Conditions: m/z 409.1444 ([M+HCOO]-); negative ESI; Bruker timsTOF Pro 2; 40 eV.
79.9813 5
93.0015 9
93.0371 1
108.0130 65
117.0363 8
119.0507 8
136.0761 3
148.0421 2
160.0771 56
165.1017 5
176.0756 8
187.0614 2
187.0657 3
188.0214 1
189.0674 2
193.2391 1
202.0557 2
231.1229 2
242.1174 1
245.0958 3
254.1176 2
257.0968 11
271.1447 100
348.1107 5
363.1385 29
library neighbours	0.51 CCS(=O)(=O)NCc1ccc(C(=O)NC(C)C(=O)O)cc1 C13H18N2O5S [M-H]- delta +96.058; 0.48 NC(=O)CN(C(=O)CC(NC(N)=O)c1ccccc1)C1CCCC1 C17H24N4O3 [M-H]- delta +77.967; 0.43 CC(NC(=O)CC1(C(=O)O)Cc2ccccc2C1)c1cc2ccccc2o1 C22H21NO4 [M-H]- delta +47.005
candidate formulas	C18H24N2O4S (+1.4 ppm), C21H20F4O (+3.2 ppm), C10H23ClF2N6O4 (+6.8 ppm); 92 CHNOPSFCl formulas within 10 ppm
formula	C18H24N2O4S
fragments	271.1447 C16H19N2O2-; 160.0771 C10H10NO-; 108.0130 C2H6NO2S-
name	N-[1-(1-benzofuran-2-yl)ethyl]-1-(ethanesulfonyl)piperidine-4-carboxamide
smiles	CCS(=O)(=O)N1CCC(C(=O)NC(C)c2cc3ccccc3o2)CC1
